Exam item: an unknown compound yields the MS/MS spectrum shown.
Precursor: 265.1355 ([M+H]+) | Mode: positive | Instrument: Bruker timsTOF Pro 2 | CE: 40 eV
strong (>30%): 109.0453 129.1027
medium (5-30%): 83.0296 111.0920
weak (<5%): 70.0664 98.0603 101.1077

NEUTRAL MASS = 264.1274
DIAGNOSTIC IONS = 109.0453 = fluorobenzyl, 70.0664 = pyrrolinium (proline/pyrrolidine immonium)
FORMULA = C14H17FN2O2
GROUPS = amide; lactam; benzene ring; aryl fluoride
SMILES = CN1CCC(N(C)C(=O)Cc2cccc(F)c2)C1=O
NAME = 2-(3-fluorophenyl)-N-methyl-N-(1-methyl-2-oxopyrrolidin-3-yl)acetamide
